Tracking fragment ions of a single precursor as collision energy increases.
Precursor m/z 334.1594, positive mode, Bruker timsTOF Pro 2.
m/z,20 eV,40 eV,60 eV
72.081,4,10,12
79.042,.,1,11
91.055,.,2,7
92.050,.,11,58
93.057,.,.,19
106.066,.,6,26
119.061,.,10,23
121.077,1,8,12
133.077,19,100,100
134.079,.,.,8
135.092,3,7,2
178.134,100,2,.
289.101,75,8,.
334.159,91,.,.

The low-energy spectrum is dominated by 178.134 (C10H16N3+), the high-energy spectrum by 133.077 (C8H9N2+).
{"adduct": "[M+H]+", "fragments": "289.101 C15H17N2O2S+, 178.134 C10H16N3+, 133.077 C8H9N2+, 121.077 C7H9N2+, 119.061 C7H7N2+, 106.066 C7H8N+, 92.050 C6H6N+, 79.042 C5H5N+", "formula": "C17H23N3O2S", "smiles": "Cc1ccc(S(=O)(=O)N(CCN(C)C)Cc2ccccn2)cc1"}
